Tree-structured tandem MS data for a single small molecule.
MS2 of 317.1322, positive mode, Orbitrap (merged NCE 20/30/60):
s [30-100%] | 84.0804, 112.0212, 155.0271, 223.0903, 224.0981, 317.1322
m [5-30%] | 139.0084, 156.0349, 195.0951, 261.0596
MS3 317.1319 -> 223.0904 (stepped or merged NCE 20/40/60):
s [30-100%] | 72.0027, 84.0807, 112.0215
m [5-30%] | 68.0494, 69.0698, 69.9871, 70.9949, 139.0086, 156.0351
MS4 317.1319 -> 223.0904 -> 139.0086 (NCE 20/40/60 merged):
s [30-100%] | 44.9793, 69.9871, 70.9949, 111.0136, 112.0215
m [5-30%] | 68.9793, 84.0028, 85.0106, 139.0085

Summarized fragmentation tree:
C17H21N2O2S+ -(C6H6O)-> C11H15N2OS+ -(C5H10N)-> C6H5NOS+
Ion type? [M+H]+. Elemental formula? C17H20N2O2S. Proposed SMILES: Cc1nc(COc2ccccc2)sc1C(=O)NC1CCCC1.
